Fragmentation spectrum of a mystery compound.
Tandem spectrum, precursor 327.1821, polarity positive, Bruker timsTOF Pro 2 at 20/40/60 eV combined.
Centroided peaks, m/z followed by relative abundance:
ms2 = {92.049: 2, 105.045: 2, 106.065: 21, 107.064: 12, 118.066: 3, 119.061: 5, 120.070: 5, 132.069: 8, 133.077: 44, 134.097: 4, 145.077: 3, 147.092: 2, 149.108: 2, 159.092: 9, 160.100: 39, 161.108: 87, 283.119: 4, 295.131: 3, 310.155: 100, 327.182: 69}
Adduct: [M+H]+
Neutral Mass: 326.1743
Precursor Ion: C18H23N4O2+
Fragments: 310.155 C18H20N3O2+; 161.108 C10H13N2+; 160.100 C10H12N2+; 159.092 C10H11N2+; 133.077 C8H9N2+; 132.069 C8H8N2+; 120.070 C7H8N2+; 106.065 C7H8N+
Neutral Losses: H3N (ammonia) to 310.155
Formula: C18H22N4O2
Rdbe: 10
Groups: amide; methoxy; aniline nitrogen; benzene ring; pyridine; pyrrolidine
Smiles: COc1ccc(C(N)=O)cc1NCc1ccc(N2CCCC2)nc1
Name: 4-methoxy-3-({[6-(pyrrolidin-1-yl)pyridin-3-yl]methyl}amino)benzamide
